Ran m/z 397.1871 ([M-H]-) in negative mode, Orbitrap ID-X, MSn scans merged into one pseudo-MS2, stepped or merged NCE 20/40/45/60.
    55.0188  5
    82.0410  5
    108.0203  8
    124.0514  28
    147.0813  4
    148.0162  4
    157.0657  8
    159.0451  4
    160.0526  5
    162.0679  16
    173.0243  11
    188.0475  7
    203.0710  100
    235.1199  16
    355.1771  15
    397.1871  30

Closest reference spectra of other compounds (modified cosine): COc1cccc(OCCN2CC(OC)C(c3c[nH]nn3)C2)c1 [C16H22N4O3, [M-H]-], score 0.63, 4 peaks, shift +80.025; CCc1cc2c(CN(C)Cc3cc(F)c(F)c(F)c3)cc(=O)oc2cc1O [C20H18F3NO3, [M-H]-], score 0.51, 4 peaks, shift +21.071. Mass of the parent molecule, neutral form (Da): 398.1954. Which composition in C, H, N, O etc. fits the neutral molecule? C21H26N4O4. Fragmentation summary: 235.1199 C11H15N4O2-; 203.0710 C12H11O3-; 124.0514 C5H6N3O-. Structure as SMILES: O(CC(=O)N1CCC(n2cc(NC(C)=O)cn2)C1)c1cccc2c1OC(C)(C)C2.
